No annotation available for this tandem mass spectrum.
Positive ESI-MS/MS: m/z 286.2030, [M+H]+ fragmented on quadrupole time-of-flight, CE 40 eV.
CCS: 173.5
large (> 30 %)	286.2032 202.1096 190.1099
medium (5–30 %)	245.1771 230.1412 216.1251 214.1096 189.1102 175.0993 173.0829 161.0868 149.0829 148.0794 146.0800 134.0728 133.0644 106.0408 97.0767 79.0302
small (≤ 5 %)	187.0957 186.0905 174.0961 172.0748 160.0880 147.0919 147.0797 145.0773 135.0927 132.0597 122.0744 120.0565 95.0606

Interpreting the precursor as [M+H]+ gives M = 286.2030 - 1.0073, i.e. 285.1957 Da.
How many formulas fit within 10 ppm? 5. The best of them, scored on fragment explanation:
C16H23N5 +1.3 ppm, 88%
C13H24FN5O -2.7 ppm, 14%
C15H28ClN3 -5.1 ppm, 9%
C15H27NO4 +6.0 ppm, 41%
C10H25F2N5O2 -6.7 ppm, 3%
m/z 190.1099 -> C9H12N5+ (from C16H23N5); no match within C15H27NO4.
The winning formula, C16H23N5, shows a +1.3 ppm deviation and RDBE 8.
Fragments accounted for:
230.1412 C12H16N5+, loss of C4H8
214.1096 C11H12N5+, loss of C5H12
202.1096 C10H12N5+, loss of C6H12
190.1099 C9H12N5+, loss of C7H12
134.0728 C7H8N3+, loss of C9H16N2
106.0408 C5H4N3+, loss of C11H20N2
97.0767 C5H9N2+, loss of C11H15N3
For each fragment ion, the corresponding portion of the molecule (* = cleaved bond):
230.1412 *CCCN(*)c1ccc(-n2nc(C)cc2C)nn1
214.1096 *CCN(*)c1ccc(-n2nc(C)cc2C)nn1
202.1096 *CN(*)c1ccc(-n2nc(C)cc2C)nn1
190.1099 *N(*)c1ccc(-n2nc(C)cc2C)nn1
Structure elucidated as Cc1cc(C)n(-c2ccc(N3CCCC3C(C)C)nn2)n1; its formula is C16H23N5.
